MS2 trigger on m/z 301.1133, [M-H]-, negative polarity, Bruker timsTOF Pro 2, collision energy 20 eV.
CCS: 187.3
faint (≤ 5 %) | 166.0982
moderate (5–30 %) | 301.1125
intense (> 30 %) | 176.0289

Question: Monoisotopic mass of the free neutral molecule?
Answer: 302.1201
Question: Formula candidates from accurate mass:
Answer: C7H20ClFN8S (+0.5 ppm), C15H18N4OS (+1.5 ppm), C11H18N4O6 (-6.8 ppm), C12H22N4OS2 (-9.7 ppm); 40 CHNOPSFCl formulas within 10 ppm
Question: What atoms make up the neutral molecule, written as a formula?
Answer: C15H18N4OS
Question: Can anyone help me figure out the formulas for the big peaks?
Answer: 176.0289 C8H6N3S-
Question: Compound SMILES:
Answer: CC1CCCC1NC(=O)Nc1nc(-c2ccccc2)ns1
